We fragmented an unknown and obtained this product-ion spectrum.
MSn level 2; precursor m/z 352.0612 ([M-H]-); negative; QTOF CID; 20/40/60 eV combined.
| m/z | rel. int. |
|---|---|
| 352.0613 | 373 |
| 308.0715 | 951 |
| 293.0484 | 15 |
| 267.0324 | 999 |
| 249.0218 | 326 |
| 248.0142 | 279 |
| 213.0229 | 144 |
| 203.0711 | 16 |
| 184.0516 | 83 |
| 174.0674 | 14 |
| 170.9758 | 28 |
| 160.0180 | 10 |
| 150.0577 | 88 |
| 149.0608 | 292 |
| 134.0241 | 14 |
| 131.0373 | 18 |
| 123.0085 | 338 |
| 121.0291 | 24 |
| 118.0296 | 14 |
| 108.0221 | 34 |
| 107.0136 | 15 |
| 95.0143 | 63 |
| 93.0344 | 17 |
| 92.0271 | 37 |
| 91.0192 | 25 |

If [M-H]- is correct, the neutral compound is 352.0612 + 1.0073 = 353.0685 Da.
Of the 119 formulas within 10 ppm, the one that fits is C14H15N3O6S (+0.9 ppm, RDBE 9).
Can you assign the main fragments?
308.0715 C13H14N3O4S-, loss of carbon dioxide (CO2)
248.0142 C10H6N3O3S-, loss of C4H8O3
213.0229 C9H9O4S-, loss of C5H5N3O2
149.0608 C9H9O2-, loss of C5H5N3O4S
92.0271 C4H2N3-, loss of C10H12O6S
Substructure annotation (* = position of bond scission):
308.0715 *c1c(NS(=O)(=O)c2cccc3c2OCCCO3)cnn1C
213.0229 *S(=O)(=O)c1cccc2c1OCCCO2
149.0608 *c1cccc2c1OCCCO2
92.0271 *Nc1cnn(C)c1*
Final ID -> Cn1ncc(NS(=O)(=O)c2cccc3c2OCCCO3)c1C(=O)O | C14H15N3O6S
